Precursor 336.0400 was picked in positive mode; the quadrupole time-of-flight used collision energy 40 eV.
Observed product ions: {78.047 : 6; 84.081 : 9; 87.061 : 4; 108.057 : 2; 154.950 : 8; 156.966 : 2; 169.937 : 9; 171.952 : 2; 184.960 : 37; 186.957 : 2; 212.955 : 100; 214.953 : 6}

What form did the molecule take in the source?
[M+H]+
Neutral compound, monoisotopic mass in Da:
335.0332
Predicted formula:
C13H16BrF2NO2
Index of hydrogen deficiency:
5
Which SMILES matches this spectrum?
COc1ccc(Br)c(C(=O)NCCCC(C)(F)F)c1
